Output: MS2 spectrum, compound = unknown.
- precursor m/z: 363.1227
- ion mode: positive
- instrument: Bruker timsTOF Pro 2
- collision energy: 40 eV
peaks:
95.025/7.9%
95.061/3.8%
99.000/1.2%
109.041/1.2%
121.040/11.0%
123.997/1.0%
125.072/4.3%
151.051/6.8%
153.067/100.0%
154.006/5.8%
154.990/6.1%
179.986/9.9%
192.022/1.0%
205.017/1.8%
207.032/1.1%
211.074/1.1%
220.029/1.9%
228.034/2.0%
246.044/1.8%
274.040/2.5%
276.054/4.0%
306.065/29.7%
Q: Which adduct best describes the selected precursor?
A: [M+H]+
Q: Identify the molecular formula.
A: C17H19ClN4O3
Q: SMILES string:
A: COCCn1cc(C(=O)Nc2ccc(Cl)c(C(=O)NC3CC3)c2)cn1
